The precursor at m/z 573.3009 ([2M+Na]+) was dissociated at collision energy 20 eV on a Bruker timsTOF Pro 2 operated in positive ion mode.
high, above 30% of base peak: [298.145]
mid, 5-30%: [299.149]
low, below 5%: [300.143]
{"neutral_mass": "275.1555", "formula": "C13H25NO3S"}
